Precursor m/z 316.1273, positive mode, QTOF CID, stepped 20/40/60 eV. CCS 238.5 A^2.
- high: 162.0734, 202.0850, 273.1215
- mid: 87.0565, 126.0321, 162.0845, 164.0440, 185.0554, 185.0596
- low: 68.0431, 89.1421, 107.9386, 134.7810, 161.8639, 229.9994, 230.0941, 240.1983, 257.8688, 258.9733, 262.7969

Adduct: [M+H]+
Formula: C14H16F3N3O2
Smiles: c1(C(F)(F)F)ccccc1C1CC1NC(=O)C(C)NC(N)=O
